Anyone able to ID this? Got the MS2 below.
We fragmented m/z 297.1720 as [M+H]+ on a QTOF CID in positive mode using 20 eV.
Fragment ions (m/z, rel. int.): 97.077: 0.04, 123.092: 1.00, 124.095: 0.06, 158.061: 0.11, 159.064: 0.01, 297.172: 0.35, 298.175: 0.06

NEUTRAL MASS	296.1637
PRECURSOR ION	C17H21N4O+
FRAGMENTS	158.061 C10H8NO+, 123.092 C7H11N2+, 97.077 C5H9N2+
FORMULA	C17H20N4O
RDBE	10
GROUPS	amide, benzene ring, indole, pyrazole
SMILES	Cc1ccc2cc(C(=O)NC(C)c3cnn(C)c3C)[nH]c2c1
